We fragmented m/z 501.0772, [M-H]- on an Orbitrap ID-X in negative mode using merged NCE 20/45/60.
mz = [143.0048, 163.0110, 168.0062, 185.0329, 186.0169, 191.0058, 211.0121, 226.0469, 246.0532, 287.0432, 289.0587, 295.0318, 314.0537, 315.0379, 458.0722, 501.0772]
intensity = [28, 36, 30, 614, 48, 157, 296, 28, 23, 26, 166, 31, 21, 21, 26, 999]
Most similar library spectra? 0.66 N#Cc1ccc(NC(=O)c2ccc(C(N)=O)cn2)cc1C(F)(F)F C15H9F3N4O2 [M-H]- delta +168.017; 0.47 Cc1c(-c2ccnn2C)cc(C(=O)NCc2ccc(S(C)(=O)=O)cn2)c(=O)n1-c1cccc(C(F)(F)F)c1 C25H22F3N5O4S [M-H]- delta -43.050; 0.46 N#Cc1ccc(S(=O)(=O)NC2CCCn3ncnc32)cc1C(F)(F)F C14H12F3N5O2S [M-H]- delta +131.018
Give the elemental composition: C24H12F6N4O2
double_bond_equivalents: 18
Can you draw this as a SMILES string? N#Cc1ccc(NC(=O)c2cccc(C(=O)Nc3ccc(C#N)c(C(F)(F)F)c3)c2)cc1C(F)(F)F
Exam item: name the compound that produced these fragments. DJ-V-159
